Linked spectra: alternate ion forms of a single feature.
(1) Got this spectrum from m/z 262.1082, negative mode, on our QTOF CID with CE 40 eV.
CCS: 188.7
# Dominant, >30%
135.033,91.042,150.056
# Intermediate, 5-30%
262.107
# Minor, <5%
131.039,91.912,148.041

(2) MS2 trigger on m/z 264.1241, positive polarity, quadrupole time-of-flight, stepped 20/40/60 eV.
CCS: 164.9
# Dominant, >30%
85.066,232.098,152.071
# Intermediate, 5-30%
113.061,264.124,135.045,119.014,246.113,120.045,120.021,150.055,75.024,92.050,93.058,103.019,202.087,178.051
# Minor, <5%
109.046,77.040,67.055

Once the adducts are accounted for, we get 263.1155 from 262.1082 as [M-H]-; 263.1168 from 264.1241 as [M+H]+.
- Candidate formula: C14H17NO4
- Fragmentation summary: from the [M+H]+ precursor, 232.098 C13H14NO3+; 152.071 C8H10NO2+; 135.045 C8H7O2+; 113.061 C6H9O2+; 85.066 C5H9O+
- 2D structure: COC(=O)c1cccc(NC(=O)C2CCOCC2)c1
- Annotated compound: methyl 3-(oxane-4-amido)benzoate
